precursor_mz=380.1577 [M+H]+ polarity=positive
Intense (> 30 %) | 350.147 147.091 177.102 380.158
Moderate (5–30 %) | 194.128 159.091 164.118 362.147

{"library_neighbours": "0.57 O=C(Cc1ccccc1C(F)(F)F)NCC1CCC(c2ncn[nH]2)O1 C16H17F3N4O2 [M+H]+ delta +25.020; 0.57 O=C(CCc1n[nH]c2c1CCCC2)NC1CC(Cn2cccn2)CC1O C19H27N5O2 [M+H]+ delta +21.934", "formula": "C19H20F3N3O2", "smiles": "O=C(Cc1ccc(C(F)(F)F)cc1)N1CCc2[nH]cnc2C12CCOCC2", "instrument": "Orbitrap ID-X", "collision_energy": "NCE 30"}
